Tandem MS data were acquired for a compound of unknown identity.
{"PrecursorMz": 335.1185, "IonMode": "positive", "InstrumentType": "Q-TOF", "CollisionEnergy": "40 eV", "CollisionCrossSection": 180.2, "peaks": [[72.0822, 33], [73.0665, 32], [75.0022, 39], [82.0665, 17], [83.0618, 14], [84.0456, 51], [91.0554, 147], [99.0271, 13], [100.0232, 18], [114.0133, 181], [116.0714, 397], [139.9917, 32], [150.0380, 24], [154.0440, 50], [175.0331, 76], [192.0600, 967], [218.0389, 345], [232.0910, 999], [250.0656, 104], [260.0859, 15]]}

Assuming [M+H]+, what neutral mass results? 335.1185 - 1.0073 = 334.1112 Da.
Taking C15H18N4O3S from the 77 candidates at 10 ppm (+3.8 ppm error, RDBE 9).
Sub-formulas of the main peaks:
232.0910 C12H14N3S+, loss of C3H5NO3
218.0389 C10H8N3OS+, loss of C5H11NO2
192.0600 C9H10N3S+, loss of C6H9NO3
175.0331 C9H7N2S+, loss of C6H12N2O3
154.0440 C6H8N3S+, loss of C9H11NO3
116.0714 C5H10NO2+, loss of C10H9N3OS
114.0133 C3H4N3S+, loss of C12H15NO3
91.0554 C7H7+, loss of C8H12N4O3S; benzyl/tropylium
84.0456 C4H6NO+, loss of C11H13N3O2S
Q: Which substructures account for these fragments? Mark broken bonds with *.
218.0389 *C(=O)Nc1nnc(Cc2ccccc2)s1
192.0600 *Nc1nnc(Cc2ccccc2)s1
175.0331 *c1nnc(Cc2ccccc2)s1
116.0714 *C(C)(C)NC(=O)OC
With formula C15H18N4O3S, the structure that explains the spectrum is COC(=O)NC(C)(C)C(=O)Nc1nnc(Cc2ccccc2)s1.
